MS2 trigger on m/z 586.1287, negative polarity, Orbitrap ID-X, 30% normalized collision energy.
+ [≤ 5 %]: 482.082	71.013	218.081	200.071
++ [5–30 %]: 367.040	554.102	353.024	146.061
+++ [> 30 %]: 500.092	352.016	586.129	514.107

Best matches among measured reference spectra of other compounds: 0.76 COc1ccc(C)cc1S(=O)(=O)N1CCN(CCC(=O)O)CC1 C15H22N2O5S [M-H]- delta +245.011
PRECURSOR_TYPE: [M-H]-
Formulas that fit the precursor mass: C15H31Cl2N7O13 (+0.5 ppm), C30H22F5NO6 (-1.3 ppm), C25H28F3N3O6S2 (-2.0 ppm), C32H27Cl2N3O4 (-3.2 ppm); 373 CHNOPSFCl formulas within 5 ppm
Top-ranked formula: C32H27Cl2N3O4
Major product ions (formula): 554.102 C31H22Cl2N3O3-, 514.107 C29H22Cl2N3O2-, 500.092 C28H20Cl2N3O2-, 146.061 C9H8NO-
Which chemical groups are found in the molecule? carboxylic acid; amide; methoxy; benzene ring; pyrazole; aryl chloride
Which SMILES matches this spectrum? C(CNC(=O)c1ccc(C(C)n2nc(-c3cc(Cl)cc(Cl)c3)cc2-c2ccc3cc(OC)ccc3c2)cc1)C(=O)O
